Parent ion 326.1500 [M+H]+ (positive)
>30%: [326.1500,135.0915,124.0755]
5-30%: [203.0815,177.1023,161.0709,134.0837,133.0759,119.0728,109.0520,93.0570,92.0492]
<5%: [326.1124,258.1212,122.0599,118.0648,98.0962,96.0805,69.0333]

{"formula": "C18H19N3O3", "name": "1-(1-acetylindolin-5-yl)-3-(4-methoxyphenyl)urea", "smiles": "COc1ccc(NC(=O)Nc2ccc3c(c2)CCN3C(C)=O)cc1", "instrument": "Orbitrap ID-X", "collision_energy": "NCE 20/45/60 merged"}
